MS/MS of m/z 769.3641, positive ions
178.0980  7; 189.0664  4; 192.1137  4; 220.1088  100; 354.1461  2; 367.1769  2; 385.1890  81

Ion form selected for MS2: [2M+H]+
Formula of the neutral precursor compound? C20H24N4O4
Molecular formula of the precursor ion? C40H49N8O8+
Assigned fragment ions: 220.1088 C11H14N3O2+; 192.1137 C10H14N3O+; 189.0664 C10H9N2O2+; 178.0980 C9H12N3O+
Q: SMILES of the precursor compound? C1(=O)CCC(C(=O)N(C)Cc2ccc(C(=O)O)cc2)C(c2cnn(C)c2)N1C
Instrument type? Bruker timsTOF Pro 2
Which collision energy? 20/40/60 eV combined
Collision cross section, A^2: 273.9
